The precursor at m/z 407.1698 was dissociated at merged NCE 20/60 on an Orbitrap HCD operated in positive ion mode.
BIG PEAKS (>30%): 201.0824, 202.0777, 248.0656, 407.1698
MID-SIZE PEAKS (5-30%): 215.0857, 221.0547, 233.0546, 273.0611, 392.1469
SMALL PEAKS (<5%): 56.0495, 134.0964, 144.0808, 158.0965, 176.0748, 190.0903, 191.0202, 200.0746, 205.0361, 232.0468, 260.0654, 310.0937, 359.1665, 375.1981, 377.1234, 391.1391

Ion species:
[M+H]+
Proposed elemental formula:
C23H23FN4S
Structure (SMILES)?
CCc1cc(Nc2nc(-c3ccc(-n4cnc(C)c4)c(F)c3)cs2)c(C)cc1C
